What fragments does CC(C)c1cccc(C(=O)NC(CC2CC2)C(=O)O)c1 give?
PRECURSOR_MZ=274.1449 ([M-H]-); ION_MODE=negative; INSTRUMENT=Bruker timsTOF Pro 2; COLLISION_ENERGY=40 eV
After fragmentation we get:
80.051 | 125
119.086 | 999
142.064 | 22
162.091 | 33
173.083 | 84
188.109 | 42
230.155 | 299
CCS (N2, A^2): 176.5
